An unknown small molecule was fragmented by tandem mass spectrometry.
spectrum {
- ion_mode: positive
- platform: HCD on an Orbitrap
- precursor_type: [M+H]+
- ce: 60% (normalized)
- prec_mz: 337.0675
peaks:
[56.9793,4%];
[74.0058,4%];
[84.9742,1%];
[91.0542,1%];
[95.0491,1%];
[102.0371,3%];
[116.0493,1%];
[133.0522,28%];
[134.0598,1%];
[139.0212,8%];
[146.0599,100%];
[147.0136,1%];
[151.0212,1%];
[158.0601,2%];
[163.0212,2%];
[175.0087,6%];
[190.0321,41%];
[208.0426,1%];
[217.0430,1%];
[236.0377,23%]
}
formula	C15H16N2O3S2
smiles	COc1ccc(-c2nc(C(=O)N3CC[S+]([O-])CC3)cs2)cc1
